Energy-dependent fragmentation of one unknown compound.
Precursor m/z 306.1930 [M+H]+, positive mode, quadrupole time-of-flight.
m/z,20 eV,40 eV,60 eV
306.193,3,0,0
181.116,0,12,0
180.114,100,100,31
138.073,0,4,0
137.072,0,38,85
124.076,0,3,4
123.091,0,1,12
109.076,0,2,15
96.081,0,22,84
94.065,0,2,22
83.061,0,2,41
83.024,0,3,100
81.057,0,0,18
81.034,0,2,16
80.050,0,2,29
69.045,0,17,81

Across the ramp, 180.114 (C9H14N3O+) is the base peak at the low end and 83.024 (C3H3N2O+) at the high end.
{"fragments": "180.114 C9H14N3O+, 137.072 C7H9N2O+, 123.091 C7H11N2+, 109.076 C6H9N2+, 96.081 C6H10N+, 94.065 C6H8N+, 83.061 C4H7N2+, 83.024 C3H3N2O+", "formula": "C15H23N5O2", "smiles": "Cc1noc(C2CCN(Cc3nc(C(C)(C)C)no3)CC2)n1"}
